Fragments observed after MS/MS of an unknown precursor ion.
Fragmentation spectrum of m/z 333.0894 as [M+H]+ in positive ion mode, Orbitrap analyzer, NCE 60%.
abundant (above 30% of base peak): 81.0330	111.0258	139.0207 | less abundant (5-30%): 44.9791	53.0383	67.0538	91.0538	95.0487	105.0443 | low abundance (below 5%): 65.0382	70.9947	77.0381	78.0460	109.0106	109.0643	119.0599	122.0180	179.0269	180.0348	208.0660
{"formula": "C16H16N2O4S", "smiles": "c1cc(S(=O)(=O)c2nc(C)oc2NCc2ccco2)ccc1C"}
